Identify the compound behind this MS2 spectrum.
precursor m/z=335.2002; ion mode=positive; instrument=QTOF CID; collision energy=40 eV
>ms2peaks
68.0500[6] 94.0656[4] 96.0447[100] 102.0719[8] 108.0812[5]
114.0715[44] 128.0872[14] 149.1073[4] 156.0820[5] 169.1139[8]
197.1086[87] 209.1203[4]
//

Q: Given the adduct [M+H]+, what is the neutral mass? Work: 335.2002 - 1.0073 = 334.1929 Da.
27 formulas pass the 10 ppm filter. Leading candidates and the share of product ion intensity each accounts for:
C13H24F2N6O2 +0.1 ppm, 98%
C15H30N2O4S +0.9 ppm, 71%
C14H28FN4O2P -1.4 ppm, 98%
C16H23FN6O +3.5 ppm, 100%
C13H27FN6OS -6.5 ppm, 98%
We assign C16H23FN6O, which fits the MS/MS peaks best (+3.5 ppm; RDBE = 8).
Annotated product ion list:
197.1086 C10H14FN2O+, loss of C6H10N4
169.1139 C9H14FN2+, loss of C7H10N4O
128.0872 C7H11FN+, loss of C9H13N5O
114.0715 C6H9FN+, loss of C10H15N5O
102.0719 C5H9FN+, loss of C11H15N5O
96.0447 C5H6NO+, loss of C11H18FN5
68.0500 C4H6N+, loss of C12H18FN5O
Substructures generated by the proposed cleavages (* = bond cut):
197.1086 *CC1CC(F)CN1Cc1cc(C)no1
114.0715 *CC1CC(F)CN1C*
96.0447 *Cc1cc(C)no1
The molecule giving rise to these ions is Cc1cc(CN2CC(F)CC2CN(C)Cc2nccc(N)n2)on1 (C16H23FN6O).
